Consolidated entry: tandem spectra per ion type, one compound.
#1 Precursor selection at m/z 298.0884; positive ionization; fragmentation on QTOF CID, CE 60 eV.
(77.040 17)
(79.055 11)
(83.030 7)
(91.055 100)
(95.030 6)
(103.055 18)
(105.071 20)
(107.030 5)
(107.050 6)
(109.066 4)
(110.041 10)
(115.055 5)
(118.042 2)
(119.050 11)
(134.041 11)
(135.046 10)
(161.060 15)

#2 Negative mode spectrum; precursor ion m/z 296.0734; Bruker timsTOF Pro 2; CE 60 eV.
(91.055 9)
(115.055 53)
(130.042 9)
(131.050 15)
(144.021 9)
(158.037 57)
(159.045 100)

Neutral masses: 297.0811 from 298.0884 as [M+H]+, 297.0807 from 296.0734 as [M-H]-.
Formula: C17H12FNO3. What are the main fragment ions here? from the [M+H]+ precursor, 110.041 C6H5FN+; 95.030 C6H4F+. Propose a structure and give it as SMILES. Cc1ccc2oc(C(=O)Nc3ccc(F)cc3)cc(=O)c2c1.
